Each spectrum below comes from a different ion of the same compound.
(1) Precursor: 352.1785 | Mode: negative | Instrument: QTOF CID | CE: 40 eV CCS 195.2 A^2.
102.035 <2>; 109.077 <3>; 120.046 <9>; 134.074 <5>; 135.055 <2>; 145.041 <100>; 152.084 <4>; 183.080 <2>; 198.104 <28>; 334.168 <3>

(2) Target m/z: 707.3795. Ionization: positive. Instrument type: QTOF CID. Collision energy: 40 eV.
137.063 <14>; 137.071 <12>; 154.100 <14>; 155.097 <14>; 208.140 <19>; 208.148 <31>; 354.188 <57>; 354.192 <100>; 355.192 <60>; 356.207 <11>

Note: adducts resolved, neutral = 353.1858 from 352.1785 as [M-H]-, 353.1861 from 707.3795 as [2M+H]+.
What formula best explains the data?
C19H23N5O2
Which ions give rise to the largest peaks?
from the [M-H]- precursor, 198.104 C12H12N3-; 152.084 C7H10N3O-; 120.046 C7H6NO-; 109.077 C6H9N2-
Proposed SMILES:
CCC(C)(NC(=O)c1ccccc1)c1noc(-c2cc(C(C)C)[nH]n2)n1
